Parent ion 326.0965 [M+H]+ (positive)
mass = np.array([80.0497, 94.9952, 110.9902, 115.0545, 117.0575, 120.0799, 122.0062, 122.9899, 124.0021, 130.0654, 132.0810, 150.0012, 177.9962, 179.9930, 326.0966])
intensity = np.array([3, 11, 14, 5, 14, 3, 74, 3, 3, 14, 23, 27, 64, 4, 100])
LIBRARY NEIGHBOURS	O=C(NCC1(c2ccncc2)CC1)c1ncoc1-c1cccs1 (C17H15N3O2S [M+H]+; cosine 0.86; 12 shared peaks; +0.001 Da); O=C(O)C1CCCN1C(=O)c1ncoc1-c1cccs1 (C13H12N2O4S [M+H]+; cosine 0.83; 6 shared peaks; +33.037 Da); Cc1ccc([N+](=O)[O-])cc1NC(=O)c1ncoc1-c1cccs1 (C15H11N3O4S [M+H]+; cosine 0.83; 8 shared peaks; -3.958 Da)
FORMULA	C17H15N3O2S
SMILES	O=C(c1ncoc1-c1cccs1)N1CCCC1c1cccnc1
INSTRUMENT	Bruker timsTOF Pro 2
COLLISION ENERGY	stepped 20/40/60 eV
CCS	178.9
